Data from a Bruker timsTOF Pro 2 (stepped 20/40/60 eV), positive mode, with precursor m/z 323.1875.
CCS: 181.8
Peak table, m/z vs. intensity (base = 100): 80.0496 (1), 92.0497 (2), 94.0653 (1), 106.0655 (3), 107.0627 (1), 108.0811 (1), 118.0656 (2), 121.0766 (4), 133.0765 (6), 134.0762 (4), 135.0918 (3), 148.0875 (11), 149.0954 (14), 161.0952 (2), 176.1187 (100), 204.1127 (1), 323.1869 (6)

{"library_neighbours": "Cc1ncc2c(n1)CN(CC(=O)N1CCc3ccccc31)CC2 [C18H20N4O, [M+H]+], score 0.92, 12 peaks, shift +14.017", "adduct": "[M+H]+", "neutral_mass": "322.1794", "formula": "C19H22N4O", "fragments": "176.1187 C10H14N3+; 148.0875 C8H10N3+; 135.0918 C8H11N2+; 133.0765 C8H9N2+; 121.0766 C7H9N2+", "rdbe": "11", "smiles": "Cc1ncc2c(n1)CN(C(C)C(=O)N1CCc3ccccc31)CC2"}
